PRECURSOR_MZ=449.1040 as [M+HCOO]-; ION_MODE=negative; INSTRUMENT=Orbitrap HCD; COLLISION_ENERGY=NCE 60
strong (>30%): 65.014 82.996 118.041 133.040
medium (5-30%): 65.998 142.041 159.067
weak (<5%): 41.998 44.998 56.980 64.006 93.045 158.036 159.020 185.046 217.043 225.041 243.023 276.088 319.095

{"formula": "C20H16N6O2S", "smiles": "Nc1c(C(=O)Nc2cccc(NC(=O)c3cccs3)c2)cnn1-c1ccccn1"}
